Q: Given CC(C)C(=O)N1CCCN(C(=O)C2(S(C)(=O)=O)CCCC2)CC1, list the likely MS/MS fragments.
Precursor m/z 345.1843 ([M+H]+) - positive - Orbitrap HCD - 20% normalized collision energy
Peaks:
mz: [195.149,265.191,275.143,303.091,345.184]
ab: [0.14,0.14,0.93,0.04,1.00]
annotation: ["C11H19N2O+","C15H25N2O2+","C12H23N2O3S+",null,"C16H29N2O4S+"]
